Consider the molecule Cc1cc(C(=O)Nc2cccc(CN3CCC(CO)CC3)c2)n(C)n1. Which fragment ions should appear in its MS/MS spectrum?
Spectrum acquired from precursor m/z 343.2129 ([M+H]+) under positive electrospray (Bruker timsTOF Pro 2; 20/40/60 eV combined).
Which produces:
strong (>30%): 132.045 [C8H6NO+] 343.213 [C19H27N4O2+]
medium (5-30%): 77.039 [C6H5+] 104.050 [C7H6N+] 123.056 [C6H7N2O+] 228.114 [C13H14N3O+] 325.202 [C19H25N4O+]
weak (<5%): 78.036 [C5H4N+] 114.092 [C6H12NO+] 212.083 [C12H10N3O+] 213.090 227.106
